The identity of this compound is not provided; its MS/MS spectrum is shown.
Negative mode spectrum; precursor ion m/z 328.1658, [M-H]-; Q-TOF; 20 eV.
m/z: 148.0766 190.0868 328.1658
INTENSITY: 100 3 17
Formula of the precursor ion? C18H22N3O3-. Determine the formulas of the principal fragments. 190.0868 C11H12NO2-; 148.0766 C9H10NO-. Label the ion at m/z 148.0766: C9H10NO-. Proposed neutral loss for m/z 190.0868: C7H10N2O. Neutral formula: C18H23N3O3. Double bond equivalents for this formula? 9. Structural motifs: amide; phenol; benzene ring. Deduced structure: CCCc1noc(CCCC(=O)N2CCCc3cccc(O)c32)n1.
